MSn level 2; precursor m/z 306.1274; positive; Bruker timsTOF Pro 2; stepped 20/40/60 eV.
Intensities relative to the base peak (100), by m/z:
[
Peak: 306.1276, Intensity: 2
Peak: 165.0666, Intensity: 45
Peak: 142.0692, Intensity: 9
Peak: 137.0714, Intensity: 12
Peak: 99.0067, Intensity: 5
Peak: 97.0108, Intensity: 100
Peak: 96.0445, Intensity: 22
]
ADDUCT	[M+H]+
NEUTRAL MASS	305.1198
FORMULA	C15H19N3O2S
RDBE	8
SMILES	CCN(Cc1cccs1)C(=O)Cc1c(C)nc(C)[nH]c1=O
